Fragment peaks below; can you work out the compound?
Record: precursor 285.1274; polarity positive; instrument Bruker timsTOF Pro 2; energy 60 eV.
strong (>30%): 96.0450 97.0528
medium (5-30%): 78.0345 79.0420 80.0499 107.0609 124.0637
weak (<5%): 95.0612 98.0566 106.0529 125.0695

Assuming [M+H]+, what neutral mass results? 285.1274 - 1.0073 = 284.1201 Da.
Elemental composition C13H20N2O3S (+2.3 ppm, RDBE 5), picked from 29 formulas within 10 ppm.
Fragment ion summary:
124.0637 C6H8N2O+, loss of C7H13O2S
107.0609 C6H7N2+, loss of C7H14O3S
106.0529 C6H6N2+, loss of C7H15O3S
96.0450 C5H6NO+, loss of C8H15NO2S
80.0499 C5H6N+, loss of C8H15NO3S
79.0420 C5H5N+, loss of C8H16NO3S
78.0345 C5H4N+, loss of C8H17NO3S
Cleavage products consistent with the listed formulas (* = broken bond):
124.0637 *Nc1c[nH]c(=O)c(C)c1
96.0450 *c1c[nH]c(=O)c(*)c1
The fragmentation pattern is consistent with Cc1cc(NS(=O)(=O)CCC2CCCC2)c[nH]c1=O, formula C13H20N2O3S.
